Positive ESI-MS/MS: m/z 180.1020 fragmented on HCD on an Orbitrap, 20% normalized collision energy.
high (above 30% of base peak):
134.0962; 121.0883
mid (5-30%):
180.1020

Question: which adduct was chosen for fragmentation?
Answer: [M+H]+
Question: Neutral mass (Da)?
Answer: 179.0946
Question: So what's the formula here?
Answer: C10H13NO2
Question: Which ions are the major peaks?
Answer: 134.0962 C9H12N+, 121.0883 C8H11N+
Question: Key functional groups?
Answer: carboxylic acid, aniline nitrogen, benzene ring
Question: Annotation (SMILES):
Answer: Cc1cccc(C)c1NCC(=O)O
